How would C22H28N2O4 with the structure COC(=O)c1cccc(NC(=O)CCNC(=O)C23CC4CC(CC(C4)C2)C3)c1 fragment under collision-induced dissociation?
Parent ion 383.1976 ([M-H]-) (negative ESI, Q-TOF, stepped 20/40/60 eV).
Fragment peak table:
91.043 : 121; 135.033 : 163; 150.056 : 677; 178.124 : 129; 204.067 : 167; 383.199 : 1000
